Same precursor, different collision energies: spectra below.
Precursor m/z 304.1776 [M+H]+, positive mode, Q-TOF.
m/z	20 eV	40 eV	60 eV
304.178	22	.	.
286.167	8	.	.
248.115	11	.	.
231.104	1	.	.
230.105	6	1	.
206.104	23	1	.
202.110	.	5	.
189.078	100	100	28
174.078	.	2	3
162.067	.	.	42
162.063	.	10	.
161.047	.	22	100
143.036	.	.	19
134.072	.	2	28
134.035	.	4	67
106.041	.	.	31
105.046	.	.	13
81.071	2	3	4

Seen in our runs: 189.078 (C9H9N4O+) tops the low-energy scan, 161.047 (C7H5N4O+) tops the high-energy scan.
{"fragments": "248.115 C11H14N5O2+, 206.104 C9H12N5O+, 189.078 C9H9N4O+, 162.067 C8H8N3O+, 161.047 C7H5N4O+, 143.036 C7H3N4+, 134.072 C7H8N3+, 134.035 C6H4N3O+", "formula": "C15H21N5O2", "smiles": "CCn1cc(-c2n[nH]cc2C(=O)NC2COC(C)(C)C2)cn1"}
